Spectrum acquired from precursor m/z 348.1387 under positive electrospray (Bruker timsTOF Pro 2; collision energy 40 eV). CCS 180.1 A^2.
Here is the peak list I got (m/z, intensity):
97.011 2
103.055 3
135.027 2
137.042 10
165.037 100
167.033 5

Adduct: [M+H]+
Neutral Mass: 347.1304
Precursor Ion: C17H22N3O3S+
Fragments: 165.037 C9H9OS+; 137.042 C8H9S+
Formula: C17H21N3O3S
Rdbe: 9
Groups: amide, methoxy, pyrrolidine, thiophene
Smiles: COC1CC(c2nc(C)no2)N(C(=O)c2csc3c2CCCC3)C1
